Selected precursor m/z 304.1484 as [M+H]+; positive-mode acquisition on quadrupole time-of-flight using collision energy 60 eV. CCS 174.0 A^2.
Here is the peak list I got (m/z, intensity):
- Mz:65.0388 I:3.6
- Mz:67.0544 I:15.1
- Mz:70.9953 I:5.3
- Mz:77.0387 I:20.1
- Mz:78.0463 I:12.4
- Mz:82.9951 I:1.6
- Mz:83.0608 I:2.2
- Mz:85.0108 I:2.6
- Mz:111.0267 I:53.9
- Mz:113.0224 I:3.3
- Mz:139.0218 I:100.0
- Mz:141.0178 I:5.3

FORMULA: C16H21N3OS
NAME: 1-(2,5-dimethylthiophene-3-carbonyl)-3-(2-methyl-1H-imidazol-1-yl)piperidine
SMILES: Cc1cc(C(=O)N2CCCC(n3ccnc3C)C2)c(C)s1
